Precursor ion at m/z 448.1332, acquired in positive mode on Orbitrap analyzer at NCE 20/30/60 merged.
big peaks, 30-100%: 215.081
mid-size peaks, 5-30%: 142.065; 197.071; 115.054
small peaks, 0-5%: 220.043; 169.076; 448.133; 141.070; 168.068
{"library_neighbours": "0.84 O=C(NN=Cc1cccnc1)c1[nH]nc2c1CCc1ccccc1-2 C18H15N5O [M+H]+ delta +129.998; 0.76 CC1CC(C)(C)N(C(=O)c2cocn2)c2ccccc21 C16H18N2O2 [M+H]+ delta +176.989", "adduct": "[M+H]+", "neutral_mass": "447.1253", "formula": "C24H21N3O4S", "precursor_ion": "C24H22N3O4S+", "fragments": "220.043 C11H10NO2S+; 197.071 C12H9N2O+; 169.076 C11H9N2+", "class": "Benzenoids > Naphthalenes", "groups": "ester, amide, methoxy, benzene ring, thiophene, pyrazole", "smiles": "CCOc1c(C(=O)OC)sc2ccc(NC(=O)c3[nH]nc4c3CCc3ccccc3-4)cc12", "name": "METHYL 5-{1H,4H,5H-BENZO[G]INDAZOLE-3-AMIDO}-3-ETHOXY-1-BENZOTHIOPHENE-2-CARBOXYLATE"}
